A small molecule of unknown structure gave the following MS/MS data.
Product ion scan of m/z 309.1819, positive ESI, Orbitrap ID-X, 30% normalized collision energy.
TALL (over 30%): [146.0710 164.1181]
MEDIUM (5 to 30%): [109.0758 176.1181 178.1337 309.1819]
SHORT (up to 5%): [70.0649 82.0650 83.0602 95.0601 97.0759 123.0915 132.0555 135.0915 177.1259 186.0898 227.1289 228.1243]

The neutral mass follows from [M+H]+ as 309.1819 - 1.0073 = 308.1746 Da.
Tolerance 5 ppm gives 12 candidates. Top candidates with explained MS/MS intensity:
C17H20N6 -1.0 ppm, 100%
C9H24N8O2S +1.1 ppm, 15%
C16H24N2O4 +3.3 ppm, 16%
C14H21FN6O -4.8 ppm, 98%
Result: C17H20N6 explains the most MS/MS signal at -1.0 ppm, RDBE 11.
Interpreting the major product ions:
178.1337 C10H16N3+, loss of C7H5N3
176.1181 C10H14N3+, loss of C7H7N3
164.1181 C9H14N3+, loss of C8H7N3
146.0710 C8H8N3+, loss of C9H13N3
109.0758 C6H9N2+, loss of C11H12N4
95.0601 C5H7N2+, loss of C12H14N4
70.0649 C4H8N+, loss of C13H13N5
Substructures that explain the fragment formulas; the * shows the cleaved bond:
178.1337 *CN1CCC(c2cncn2C)CC1
176.1181 *CN1CCC(c2cncn2C)CC1
164.1181 *N1CCC(c2cncn2C)CC1
146.0710 *Cc1ccnc2nccnc12
The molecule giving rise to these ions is Cn1cncc1C1CCN(Cc2ccnc3nccnc23)CC1 (C17H20N6).
